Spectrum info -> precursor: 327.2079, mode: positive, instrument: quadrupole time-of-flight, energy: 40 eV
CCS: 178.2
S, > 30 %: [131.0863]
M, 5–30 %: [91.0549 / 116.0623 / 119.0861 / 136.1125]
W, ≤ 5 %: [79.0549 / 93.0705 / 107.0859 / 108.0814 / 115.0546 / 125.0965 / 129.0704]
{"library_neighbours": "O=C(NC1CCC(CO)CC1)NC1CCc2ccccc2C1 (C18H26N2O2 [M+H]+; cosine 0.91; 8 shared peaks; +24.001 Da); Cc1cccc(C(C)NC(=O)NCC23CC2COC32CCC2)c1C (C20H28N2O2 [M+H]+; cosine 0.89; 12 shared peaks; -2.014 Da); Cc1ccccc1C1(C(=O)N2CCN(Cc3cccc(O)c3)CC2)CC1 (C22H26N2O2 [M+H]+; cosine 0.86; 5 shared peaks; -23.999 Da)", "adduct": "[M+H]+", "formula": "C20H26N2O2", "fragments": "136.1125 C9H14N+, 131.0863 C10H11+, 129.0704 C10H9+, 119.0861 C9H11+, 116.0623 C9H8+, 115.0546 C9H7+, 108.0814 C7H10N+, 91.0549 C7H7+", "diagnostic_ions": "91.0549 = benzyl/tropylium", "smiles": "Cc1cccc2c1CCC2NC(=O)NCC12CC1COC21CCC1"}
